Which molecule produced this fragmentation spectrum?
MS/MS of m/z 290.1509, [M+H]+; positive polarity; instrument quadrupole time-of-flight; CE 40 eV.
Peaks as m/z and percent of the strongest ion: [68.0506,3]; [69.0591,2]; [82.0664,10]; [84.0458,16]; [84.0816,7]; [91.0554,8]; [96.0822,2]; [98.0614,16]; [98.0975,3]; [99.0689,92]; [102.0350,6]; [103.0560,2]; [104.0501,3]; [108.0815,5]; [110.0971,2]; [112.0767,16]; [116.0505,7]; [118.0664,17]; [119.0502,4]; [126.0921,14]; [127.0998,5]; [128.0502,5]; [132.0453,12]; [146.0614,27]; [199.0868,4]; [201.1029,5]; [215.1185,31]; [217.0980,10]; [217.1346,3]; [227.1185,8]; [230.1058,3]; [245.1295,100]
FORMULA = C15H19N3O3
NAME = (2R,3S)-4-[2-(3-cyanophenoxy)ethyl]-2-methylmorpholine-3-carboxamide
SMILES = CC1OCCN(CCOc2cccc(C#N)c2)C1C(N)=O
